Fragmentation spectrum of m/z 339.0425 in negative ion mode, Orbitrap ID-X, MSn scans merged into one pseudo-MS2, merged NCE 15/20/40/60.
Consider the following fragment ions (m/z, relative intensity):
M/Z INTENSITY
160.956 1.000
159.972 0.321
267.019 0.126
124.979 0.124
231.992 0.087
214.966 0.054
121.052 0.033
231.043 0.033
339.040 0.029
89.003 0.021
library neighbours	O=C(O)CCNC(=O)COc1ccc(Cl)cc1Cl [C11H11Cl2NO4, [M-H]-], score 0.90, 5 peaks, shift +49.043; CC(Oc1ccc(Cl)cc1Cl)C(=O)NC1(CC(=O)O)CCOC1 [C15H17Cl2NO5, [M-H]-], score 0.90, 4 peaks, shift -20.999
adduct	[M-H]-
candidate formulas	C7H13ClF4N6OS (+0.5 ppm), C14H14Cl2N4O2 (+1.2 ppm), C10H9FN8O3S (-1.3 ppm), C10H14F6N2S2 (-1.4 ppm); 62 CHNOPSFCl formulas within 5 ppm
formula	C14H14Cl2N4O2
smiles	N(=Cc1ccnn1C)NC(=O)C(C)Oc1cc(Cl)ccc1Cl
name	2-(2,5-dichlorophenoxy)-N'-[(E)-(1-methyl-1H-pyrazol-5-yl)methylidene]propanehydrazide
